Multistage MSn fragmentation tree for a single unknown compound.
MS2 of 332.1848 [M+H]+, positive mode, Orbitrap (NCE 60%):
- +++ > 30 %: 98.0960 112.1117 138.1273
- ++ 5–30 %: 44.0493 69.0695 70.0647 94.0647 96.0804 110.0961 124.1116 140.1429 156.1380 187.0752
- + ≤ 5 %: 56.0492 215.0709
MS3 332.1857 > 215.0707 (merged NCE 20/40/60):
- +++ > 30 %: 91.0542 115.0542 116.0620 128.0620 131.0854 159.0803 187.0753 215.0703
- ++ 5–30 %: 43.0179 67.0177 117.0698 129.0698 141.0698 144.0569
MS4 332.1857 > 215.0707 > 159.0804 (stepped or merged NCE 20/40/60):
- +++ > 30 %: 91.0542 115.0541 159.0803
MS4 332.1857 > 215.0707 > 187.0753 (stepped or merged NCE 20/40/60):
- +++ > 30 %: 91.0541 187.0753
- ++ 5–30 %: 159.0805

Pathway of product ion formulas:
C19H26NO4+ -(C6H15NO)-> C13H11O3+ -(C2O2)-> C11H11O+
C19H26NO4+ -(C6H15NO)-> C13H11O3+ -(CO)-> C12H11O2+
Candidate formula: C19H25NO4. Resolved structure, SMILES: Cc1cc(=O)oc2cc(OCC(O)CN3CCC(C)CC3)ccc12.
